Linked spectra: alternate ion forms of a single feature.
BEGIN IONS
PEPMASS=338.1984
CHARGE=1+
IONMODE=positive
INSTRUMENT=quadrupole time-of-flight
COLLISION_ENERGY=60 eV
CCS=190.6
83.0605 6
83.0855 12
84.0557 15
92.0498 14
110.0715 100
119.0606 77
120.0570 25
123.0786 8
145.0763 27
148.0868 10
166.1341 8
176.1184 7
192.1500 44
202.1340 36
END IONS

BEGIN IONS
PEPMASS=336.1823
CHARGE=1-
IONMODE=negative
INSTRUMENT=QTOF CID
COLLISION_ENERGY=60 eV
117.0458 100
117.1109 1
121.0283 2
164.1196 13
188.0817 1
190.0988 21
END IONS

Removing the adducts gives 337.1911 from 338.1984 as [M+H]+; 337.1896 from 336.1823 as [M-H]-.
formula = C19H23N5O
fragments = from the [M+H]+ precursor, 202.1340 C12H16N3+; 192.1500 C11H18N3+; 145.0763 C9H9N2+; 119.0606 C7H7N2+; 110.0715 C5H8N3+
smiles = CC(C(=O)Nc1cc(C2CCCCC2)[nH]n1)n1cnc2ccccc21
